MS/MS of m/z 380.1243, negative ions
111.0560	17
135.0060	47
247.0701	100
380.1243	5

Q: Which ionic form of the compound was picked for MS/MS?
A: [M-H]-
Q: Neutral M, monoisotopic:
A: 381.1300
Q: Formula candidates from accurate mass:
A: C18H18F3N3O3 (+4.1 ppm), C12H27Cl2F2N5S (-4.3 ppm), C13H25ClN5O4P (-4.4 ppm); 56 CHNOPSFCl formulas within 5 ppm
Q: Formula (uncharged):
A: C18H18F3N3O3
Q: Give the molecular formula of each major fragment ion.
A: 247.0701 C10H10F3N2O2-; 135.0060 C5H2F3O-; 111.0560 C5H7N2O-
Q: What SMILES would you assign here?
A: Cc1ccc(NC(=O)N2CCN(C(=O)c3ccoc3C(F)(F)F)CC2)cc1
Q: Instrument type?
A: Orbitrap ID-X
Q: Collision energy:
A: 20% (normalized)
